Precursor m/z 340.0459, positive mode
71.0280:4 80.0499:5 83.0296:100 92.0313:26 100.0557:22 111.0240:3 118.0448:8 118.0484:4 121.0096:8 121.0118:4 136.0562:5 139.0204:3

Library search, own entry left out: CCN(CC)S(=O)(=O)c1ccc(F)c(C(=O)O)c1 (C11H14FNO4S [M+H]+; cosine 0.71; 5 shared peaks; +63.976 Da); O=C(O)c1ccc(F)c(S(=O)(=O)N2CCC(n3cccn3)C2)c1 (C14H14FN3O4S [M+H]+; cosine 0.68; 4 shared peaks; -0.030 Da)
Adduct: [M+H]+
Top-ranked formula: C12H12F3NO5S
Key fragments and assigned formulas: 118.0448 C5H6F2N+; 111.0240 C6H4FO+; 100.0557 C5H7FN+; 92.0313 C3H4F2N+; 83.0296 C5H4F+; 71.0280 C4H4F+
From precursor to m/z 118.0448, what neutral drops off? C7H7FO5S
What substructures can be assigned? carboxylic acid, alcohol, sulfonamide, benzene ring, piperidine, aryl fluoride
Resolved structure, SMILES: C1(O)CCN(S(=O)(=O)c2ccc(C(=O)O)c(F)c2)CC1(F)F
Which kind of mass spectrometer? Bruker timsTOF Pro 2
CE: 60 eV
Collision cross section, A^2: 167.9
